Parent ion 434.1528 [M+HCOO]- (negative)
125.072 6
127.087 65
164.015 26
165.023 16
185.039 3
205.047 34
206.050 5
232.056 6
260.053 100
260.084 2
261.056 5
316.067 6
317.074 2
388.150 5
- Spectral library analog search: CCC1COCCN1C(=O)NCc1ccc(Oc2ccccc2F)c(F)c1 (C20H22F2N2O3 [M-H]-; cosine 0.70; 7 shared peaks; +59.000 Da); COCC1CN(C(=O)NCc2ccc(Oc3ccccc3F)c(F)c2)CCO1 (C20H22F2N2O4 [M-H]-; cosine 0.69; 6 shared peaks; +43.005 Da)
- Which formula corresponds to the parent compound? C20H21F2N3O3
- Label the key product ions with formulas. 260.053 C14H8F2NO2-, 205.047 C12H7F2O-, 127.087 C6H11N2O-
- Which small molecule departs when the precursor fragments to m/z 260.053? C7H14N2O3
- Groups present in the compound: lactam, urea, benzene ring, piperazine, aryl fluoride
- Inferred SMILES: CCN1CCN(C(=O)NCc2ccc(Oc3ccccc3F)c(F)c2)CC1=O
- Which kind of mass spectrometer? Bruker timsTOF Pro 2
- Collision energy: 40 eV
- Collision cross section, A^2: 203.5
